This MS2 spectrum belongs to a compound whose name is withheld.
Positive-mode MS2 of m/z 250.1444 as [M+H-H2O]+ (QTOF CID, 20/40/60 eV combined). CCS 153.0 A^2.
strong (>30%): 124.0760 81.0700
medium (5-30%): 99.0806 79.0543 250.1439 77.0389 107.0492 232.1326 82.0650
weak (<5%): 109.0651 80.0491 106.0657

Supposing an [M+H-H2O]+ ion, M works out to 250.1444 + 17.0033 = 267.1477 Da.
How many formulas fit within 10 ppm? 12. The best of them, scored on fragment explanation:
C7H21N7O2S -0.2 ppm, 85%
C14H21NO4 +2.4 ppm, 100%
C8H22N5O3P +6.2 ppm, 85%
C7H18FN7O3 +8.1 ppm, 85%
Formula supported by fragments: C14H21NO4, +2.4 ppm, RDBE 5.
Candidate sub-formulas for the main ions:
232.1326 C14H18NO2+, loss of water (H2O)
124.0760 C7H10NO+, loss of C7H10O2
107.0492 C7H7O+, loss of C7H13NO2
99.0806 C6H11O+, loss of C8H9NO2
81.0700 C6H9+, loss of C8H11NO3
79.0543 C6H7+, loss of C8H13NO3
77.0389 C6H5+, loss of C8H15NO3
Fragment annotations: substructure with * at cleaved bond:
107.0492 *C(=O)C1CC1C1CC1*
99.0806 *C1CCC(CC)O1
81.0700 *C1CC1C1CC1*
79.0543 *C1CC1C1CC1*
This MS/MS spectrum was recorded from CCC1CCC(C(=O)NC2CC2C2CC2C(=O)O)O1, which has the formula C14H21NO4.
